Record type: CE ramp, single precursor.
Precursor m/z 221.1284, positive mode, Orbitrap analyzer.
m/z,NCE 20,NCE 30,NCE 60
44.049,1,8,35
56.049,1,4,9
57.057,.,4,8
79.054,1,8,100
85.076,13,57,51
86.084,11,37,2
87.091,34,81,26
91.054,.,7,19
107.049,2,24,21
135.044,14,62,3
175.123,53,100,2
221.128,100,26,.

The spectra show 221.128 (C12H17N2O2+) as the strongest signal at low energy, with 79.054 (C6H7+) taking its place at high energy.
Question: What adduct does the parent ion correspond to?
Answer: [M+H]+
Question: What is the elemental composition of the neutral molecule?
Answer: C12H16N2O2
Question: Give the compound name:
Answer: 2-phenyl-2-(piperazin-1-yl)acetic acid
Question: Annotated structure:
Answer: O=C(O)C(c1ccccc1)N1CCNCC1
